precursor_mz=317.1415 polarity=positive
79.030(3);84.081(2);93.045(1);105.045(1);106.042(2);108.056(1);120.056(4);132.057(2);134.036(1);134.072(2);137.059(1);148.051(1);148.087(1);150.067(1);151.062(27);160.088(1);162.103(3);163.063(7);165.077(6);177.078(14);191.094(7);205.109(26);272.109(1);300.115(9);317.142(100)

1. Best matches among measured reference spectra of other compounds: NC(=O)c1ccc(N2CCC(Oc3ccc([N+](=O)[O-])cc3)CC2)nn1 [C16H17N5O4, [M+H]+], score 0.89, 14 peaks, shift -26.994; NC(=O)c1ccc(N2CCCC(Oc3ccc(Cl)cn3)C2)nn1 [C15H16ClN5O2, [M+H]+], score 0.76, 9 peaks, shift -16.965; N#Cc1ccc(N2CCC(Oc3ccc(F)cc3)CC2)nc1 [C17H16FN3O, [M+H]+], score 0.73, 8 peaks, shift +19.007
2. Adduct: [M+H]+
3. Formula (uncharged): C16H17FN4O2
4. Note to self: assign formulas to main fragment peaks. 300.115 C16H15FN3O2+; 177.078 C8H9N4O+; 165.077 C7H9N4O+; 162.103 C9H12N3+; 120.056 C6H6N3+
5. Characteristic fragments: 84.081 = tetrahydropyridinium (piperidine type)
6. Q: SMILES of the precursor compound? c1(OC2CCN(c3ccc(C(N)=O)nn3)CC2)ccc(F)cc1
7. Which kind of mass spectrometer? Bruker timsTOF Pro 2
8. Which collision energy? stepped 20/40/60 eV
9. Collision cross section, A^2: 177.1
